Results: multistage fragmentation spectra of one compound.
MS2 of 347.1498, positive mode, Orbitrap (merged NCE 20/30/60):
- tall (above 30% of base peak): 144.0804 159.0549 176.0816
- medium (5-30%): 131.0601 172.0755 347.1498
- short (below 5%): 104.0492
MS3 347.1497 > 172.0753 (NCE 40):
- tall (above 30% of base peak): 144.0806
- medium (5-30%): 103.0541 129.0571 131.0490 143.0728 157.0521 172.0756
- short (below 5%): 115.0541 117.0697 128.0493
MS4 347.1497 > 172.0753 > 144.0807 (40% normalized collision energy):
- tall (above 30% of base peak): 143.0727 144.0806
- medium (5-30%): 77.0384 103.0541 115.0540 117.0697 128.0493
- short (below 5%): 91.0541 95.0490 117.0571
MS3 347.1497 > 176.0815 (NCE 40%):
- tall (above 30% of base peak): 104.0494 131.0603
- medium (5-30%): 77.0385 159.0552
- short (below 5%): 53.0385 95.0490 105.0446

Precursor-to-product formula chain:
C20H19N4O2+ -(C9H9N3O)-> C11H10NO+ -(CO)-> C10H10N+
C20H19N4O2+ -(C11H9NO)-> C9H10N3O+
Q: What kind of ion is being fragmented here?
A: [M+H]+
Q: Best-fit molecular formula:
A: C20H18N4O2
Q: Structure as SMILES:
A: Cn1cc(CC(=O)NCc2nccnc2-c2ccco2)c2ccccc21
